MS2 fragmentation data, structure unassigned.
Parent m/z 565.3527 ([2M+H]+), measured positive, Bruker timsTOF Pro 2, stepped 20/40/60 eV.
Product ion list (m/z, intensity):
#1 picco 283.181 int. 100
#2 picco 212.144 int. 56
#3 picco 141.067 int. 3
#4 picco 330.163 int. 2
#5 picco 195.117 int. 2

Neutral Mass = 282.1732
Precursor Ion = C36H45N4O2+
Fragments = 283.181 C18H23N2O+; 212.144 C15H18N+
Formula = C18H22N2O
Groups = amide, primary amine, benzene ring, pyrrolidine
Smiles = CC(N)C(=O)N1CCCC1Cc1ccc2ccccc2c1
